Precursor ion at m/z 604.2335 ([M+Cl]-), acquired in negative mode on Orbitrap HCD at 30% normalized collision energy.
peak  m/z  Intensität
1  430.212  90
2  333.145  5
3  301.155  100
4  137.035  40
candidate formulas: C32H35N5O5 (+0.5 ppm), C18H40F4N9O3PS (-1.3 ppm), C24H48Cl2F3N3S2 (+3.9 ppm), C21H43N7O7S2 (-4.3 ppm); 178 CHNOPSFCl formulas within 5 ppm
formula: C32H35N5O5
smiles: COc1ccc(C2(CNC(=O)C(Cc3c[nH]c4ccccc34)NC(=O)Nc3ccc([N+](=O)[O-])cc3)CCCCC2)cc1
name: ML-18
